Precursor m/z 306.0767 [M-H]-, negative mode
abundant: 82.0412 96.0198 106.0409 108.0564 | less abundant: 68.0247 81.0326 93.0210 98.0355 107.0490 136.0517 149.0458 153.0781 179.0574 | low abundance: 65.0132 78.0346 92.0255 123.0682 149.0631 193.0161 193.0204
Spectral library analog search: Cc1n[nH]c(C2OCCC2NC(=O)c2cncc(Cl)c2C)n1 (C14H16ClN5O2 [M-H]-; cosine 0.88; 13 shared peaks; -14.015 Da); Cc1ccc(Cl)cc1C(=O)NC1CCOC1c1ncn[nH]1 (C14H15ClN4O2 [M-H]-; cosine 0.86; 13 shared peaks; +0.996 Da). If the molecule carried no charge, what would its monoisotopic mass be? 307.0836. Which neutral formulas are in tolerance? C8H11F2N7O4 (-0.3 ppm), C13H14ClN5O2 (+1.2 ppm), C11H19ClN3O3P (-4.2 ppm), C10H14FN3O7 (+7.8 ppm), C9H20Cl2FN3O3 (-8.5 ppm); 57 CHNOPSFCl formulas within 10 ppm. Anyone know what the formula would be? C13H14ClN5O2. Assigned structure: c1ncc(C(=O)NC2CCOC2c2ncn[nH]2)c(C)c1Cl. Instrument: Bruker timsTOF Pro 2. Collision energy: 60 eV. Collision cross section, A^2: 168.3.
